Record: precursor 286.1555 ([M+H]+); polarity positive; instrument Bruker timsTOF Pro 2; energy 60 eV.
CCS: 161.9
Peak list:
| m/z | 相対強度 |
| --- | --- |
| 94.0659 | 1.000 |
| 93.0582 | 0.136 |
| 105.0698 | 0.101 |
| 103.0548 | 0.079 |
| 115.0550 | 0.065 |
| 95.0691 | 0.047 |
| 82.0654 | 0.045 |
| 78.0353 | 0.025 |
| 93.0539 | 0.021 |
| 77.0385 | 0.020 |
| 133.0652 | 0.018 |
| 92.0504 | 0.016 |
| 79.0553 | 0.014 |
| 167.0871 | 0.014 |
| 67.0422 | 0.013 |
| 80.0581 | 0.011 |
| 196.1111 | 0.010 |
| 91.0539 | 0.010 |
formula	C16H19N3O2
name	1-[(1R,2S)-2-hydroxy-2,3-dihydro-1H-inden-1-yl]-3-[(1-methyl-1H-pyrrol-2-yl)methyl]urea
smiles	Cn1cccc1CNC(=O)NC1c2ccccc2CC1O
